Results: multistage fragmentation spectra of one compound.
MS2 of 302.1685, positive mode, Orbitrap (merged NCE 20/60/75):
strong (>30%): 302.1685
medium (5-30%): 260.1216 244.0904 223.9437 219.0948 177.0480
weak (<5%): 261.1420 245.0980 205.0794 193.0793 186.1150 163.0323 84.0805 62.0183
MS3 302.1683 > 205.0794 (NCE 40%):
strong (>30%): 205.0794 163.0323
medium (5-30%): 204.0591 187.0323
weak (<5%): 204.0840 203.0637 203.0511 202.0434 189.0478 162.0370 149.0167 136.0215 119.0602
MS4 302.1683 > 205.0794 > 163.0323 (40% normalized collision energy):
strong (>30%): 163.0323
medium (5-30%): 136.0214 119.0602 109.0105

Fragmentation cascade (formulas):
C17H24N3S+ -(C6H11N)-> C11H13N2S+ -(C3H6)-> C8H7N2S+
ADDUCT: [M+H]+
FORMULA: C17H23N3S
SMILES: Cc1nc(N2CCCCC2)c2c3c(sc2n1)CC(C)CC3
